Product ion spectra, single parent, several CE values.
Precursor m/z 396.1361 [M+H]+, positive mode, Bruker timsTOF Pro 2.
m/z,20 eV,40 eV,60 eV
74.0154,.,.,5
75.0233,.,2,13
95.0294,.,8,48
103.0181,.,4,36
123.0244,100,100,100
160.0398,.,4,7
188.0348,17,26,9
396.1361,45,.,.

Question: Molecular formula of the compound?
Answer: C21H18FN3O4
Question: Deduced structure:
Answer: c1ccc(F)c(C(=O)N2CCN(C(=O)c3ccc4c(c3)C(=O)N(C)C4=O)CC2)c1
Question: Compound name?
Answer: 5-[4-(2-fluorobenzoyl)piperazine-1-carbonyl]-2-methyl-2,3-dihydro-1H-isoindole-1,3-dione
